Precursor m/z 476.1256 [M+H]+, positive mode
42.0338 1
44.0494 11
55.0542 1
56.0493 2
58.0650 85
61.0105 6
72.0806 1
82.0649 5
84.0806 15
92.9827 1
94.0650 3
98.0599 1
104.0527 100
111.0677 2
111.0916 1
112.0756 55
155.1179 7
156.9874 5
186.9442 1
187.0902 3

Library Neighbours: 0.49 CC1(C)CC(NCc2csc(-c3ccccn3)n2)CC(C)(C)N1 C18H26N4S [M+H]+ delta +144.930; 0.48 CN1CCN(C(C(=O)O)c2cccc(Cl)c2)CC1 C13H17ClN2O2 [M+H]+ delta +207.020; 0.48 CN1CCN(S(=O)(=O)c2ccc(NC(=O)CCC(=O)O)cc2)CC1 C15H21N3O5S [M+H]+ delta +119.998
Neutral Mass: 475.1189
Formula: C20H30ClN3O2S3
Precursor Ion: C20H31ClN3O2S3+
Groups: amide, tertiary amine, thioether, benzene ring, piperidine, aryl chloride
Smiles: CN(C)CCSSCCNC(=O)C1CCN(C(=O)CSc2ccc(Cl)cc2)CC1
Name: 6H05
Instrument: Orbitrap ID-X
Collision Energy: 60% (normalized)
